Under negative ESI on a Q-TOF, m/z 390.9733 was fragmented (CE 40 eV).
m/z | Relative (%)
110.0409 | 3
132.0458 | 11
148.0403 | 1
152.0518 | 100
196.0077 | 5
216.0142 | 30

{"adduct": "[M-H]-", "neutral_mass": "391.9801", "precursor_ion": "C14H10Cl2FN2O4S-", "formula": "C14H11Cl2FN2O4S", "rdbe": "9", "groups": "amide; phenol; aniline nitrogen; sulfonamide; benzene ring; aryl fluoride; aryl chloride", "smiles": "CC(=O)Nc1cc(S(=O)(=O)Nc2cc(Cl)c(Cl)cc2O)ccc1F"}
